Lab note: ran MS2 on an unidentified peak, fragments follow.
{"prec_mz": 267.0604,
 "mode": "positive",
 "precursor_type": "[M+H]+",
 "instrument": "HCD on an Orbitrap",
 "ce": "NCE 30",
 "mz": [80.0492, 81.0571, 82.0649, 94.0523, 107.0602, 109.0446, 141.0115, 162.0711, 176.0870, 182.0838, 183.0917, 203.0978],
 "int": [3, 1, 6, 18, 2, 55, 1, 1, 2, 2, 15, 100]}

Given [M+H]+, one obtains M = 267.0604 - 1.0073 = 266.0531 Da.
Accurate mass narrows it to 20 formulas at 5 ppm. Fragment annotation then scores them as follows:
C13H15O2PS +0.3 ppm, 50%
C10H5F3N6 +1.3 ppm, 38%
C9H12F2N2O3S -2.1 ppm, 42%
C12H11FN2O2S +2.2 ppm, 100%
C13H15O2PS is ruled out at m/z 109.0446, a fragment that C12H11FN2O2S explains as C7H6F+.
C12H11FN2O2S (+2.2 ppm, RDBE 8) gives the best fit to the product ions.
With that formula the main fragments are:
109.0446 C7H6F+, loss of C5H6N2O2S; fluorobenzyl
94.0523 C5H6N2+, loss of C7H6FO2S
80.0492 C5H6N+, loss of C7H6FNO2S
Structural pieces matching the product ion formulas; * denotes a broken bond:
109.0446 *Cc1ccc(F)cc1
94.0523 *Nc1cccnc1
80.0492 *c1cccnc1
With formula C12H11FN2O2S, the structure that explains the spectrum is c1(CS(=O)(=O)Nc2cccnc2)ccc(F)cc1.
